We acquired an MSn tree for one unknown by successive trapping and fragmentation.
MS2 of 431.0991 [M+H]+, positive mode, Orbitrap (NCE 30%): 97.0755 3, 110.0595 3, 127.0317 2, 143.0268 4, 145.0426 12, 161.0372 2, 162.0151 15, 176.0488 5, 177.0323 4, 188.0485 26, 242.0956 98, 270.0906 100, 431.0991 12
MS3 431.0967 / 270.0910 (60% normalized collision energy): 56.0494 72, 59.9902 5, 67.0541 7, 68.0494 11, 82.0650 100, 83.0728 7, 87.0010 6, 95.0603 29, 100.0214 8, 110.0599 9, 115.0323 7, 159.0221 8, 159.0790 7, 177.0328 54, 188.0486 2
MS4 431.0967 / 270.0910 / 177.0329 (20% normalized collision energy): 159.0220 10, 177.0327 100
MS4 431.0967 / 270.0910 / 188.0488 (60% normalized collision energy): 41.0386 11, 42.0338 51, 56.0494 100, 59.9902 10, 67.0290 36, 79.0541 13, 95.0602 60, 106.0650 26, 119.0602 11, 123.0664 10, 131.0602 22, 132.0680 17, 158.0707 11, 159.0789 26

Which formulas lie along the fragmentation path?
C15H23N6O3S3+, minus C4H7N3S2 gives C11H16N3O3S+, minus C5H6O gives C6H10N3O2S+
Formula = C15H22N6O3S3
Smiles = CCSc1nnc(NC(=O)C2CCN(S(=O)(=O)c3cn(CC)cn3)CC2)s1
Name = 1-[(1-ETHYL-1H-IMIDAZOL-4-YL)SULFONYL]-N-[5-(ETHYLSULFANYL)-1,3,4-THIADIAZOL-2-YL]PIPERIDINE-4-CARBOXAMIDE
